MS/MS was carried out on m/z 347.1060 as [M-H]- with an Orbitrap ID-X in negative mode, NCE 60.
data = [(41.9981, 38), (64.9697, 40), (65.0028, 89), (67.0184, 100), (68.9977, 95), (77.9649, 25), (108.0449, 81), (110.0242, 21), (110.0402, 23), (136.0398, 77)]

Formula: C17H20N2O4S
Fragments: 108.0449 C6H6NO-, 67.0184 C4H3O-, 65.0028 C4HO-
Diagnostic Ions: 41.9981 = cyanate
Groups: amide, sulfonamide, benzene ring, pyrrolidine, furan
Smiles: o1cc(C(=O)N2CCC(c3ccccc3C)C2)cc1S(=O)(=O)NC
